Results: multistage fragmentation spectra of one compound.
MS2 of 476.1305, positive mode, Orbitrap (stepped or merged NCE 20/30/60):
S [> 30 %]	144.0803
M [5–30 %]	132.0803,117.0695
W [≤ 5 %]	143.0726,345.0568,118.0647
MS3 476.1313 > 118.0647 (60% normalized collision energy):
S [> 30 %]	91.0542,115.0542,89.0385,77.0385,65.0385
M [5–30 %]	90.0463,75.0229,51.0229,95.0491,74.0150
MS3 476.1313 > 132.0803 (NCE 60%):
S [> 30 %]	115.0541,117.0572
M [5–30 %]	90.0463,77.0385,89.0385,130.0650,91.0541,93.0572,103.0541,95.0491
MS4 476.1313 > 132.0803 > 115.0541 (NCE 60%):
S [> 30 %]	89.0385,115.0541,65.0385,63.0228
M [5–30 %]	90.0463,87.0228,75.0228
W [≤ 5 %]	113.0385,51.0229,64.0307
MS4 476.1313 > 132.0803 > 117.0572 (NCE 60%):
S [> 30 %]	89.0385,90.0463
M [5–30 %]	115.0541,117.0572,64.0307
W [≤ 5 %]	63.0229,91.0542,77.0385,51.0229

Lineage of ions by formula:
C22H26N3O5S2+ -(C14H18N2O5S2)-> C8H8N+
C22H26N3O5S2+ -(C13H16N2O5S2)-> C9H10N+ -(H3N)-> C9H7+
C22H26N3O5S2+ -(C13H16N2O5S2)-> C9H10N+ -(CH3)-> C8H7N+
1. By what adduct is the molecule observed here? [M+H]+
2. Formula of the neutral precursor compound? C22H25N3O5S2
3. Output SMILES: CC(=O)Nc1ccc(S(=O)(=O)C2CS(=O)(=O)CC2NCCc2c[nH]c3ccccc23)cc1
